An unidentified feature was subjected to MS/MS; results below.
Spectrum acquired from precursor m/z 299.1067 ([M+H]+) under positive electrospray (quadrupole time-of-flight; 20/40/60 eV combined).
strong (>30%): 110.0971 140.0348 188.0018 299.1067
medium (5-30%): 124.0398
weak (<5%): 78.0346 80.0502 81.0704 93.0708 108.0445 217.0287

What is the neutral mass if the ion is [M+H]+? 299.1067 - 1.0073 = 298.0994 Da.
10 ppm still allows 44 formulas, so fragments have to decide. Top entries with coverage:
C12H16FN4O2P -0.2 ppm, 100%
C13H16ClFN4O -0.8 ppm, 62%
C11H12F2N6O2 +1.5 ppm, 100%
C13H18N2O4S +2.3 ppm, 100%
C11H20F2N2OS2 +3.1 ppm, 95%
Fragments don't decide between C13H18N2O4S and C11H12F2N6O2 here. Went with C13H18N2O4S (+2.3 ppm, RDBE 6).
Interpretation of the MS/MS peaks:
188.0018 C6H6NO4S+, loss of C7H13N
124.0398 C6H6NO2+, loss of C7H13NO2S
110.0971 C7H12N+, loss of C6H7NO4S
Pretty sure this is 1-methyl-4-{octahydrocyclopenta[c]pyrrole-2-sulfonyl}-1H-pyrrole-2-carboxylic acid, C13H18N2O4S, SMILES Cn1cc(S(=O)(=O)N2CC3CCCC3C2)cc1C(=O)O.
Note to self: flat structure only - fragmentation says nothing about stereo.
